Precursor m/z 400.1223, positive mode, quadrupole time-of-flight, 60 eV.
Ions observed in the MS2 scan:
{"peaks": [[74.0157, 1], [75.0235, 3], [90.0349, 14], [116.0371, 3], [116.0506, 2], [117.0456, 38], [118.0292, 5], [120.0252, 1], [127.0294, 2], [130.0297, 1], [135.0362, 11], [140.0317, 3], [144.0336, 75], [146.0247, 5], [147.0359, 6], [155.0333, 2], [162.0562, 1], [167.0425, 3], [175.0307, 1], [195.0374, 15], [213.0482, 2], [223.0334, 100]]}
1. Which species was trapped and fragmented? [M+H]+
2. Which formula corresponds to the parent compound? C19H15F2N5O3
3. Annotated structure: NC(=O)N1CCc2ccc(NC(=O)c3ccc(-c4noc(C(F)F)n4)cc3)cc21
